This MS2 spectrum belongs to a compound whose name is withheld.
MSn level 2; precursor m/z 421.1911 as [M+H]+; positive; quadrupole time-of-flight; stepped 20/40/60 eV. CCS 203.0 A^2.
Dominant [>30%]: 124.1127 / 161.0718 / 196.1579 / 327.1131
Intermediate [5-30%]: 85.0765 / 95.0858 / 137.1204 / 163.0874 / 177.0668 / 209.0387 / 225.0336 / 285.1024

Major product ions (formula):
327.1131 C13H19N4O4S+, 196.1579 C11H20N2O+, 161.0718 C9H9N2O+, 124.1127 C8H14N+, 85.0765 C4H9N2+
What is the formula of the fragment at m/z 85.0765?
C4H9N2+
Give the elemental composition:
C20H28N4O4S
Propose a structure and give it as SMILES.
CC(=O)N1CCN(S(=O)(=O)c2ccc3c(c2)n(C)c(=O)n3C)CC12CCCCC2
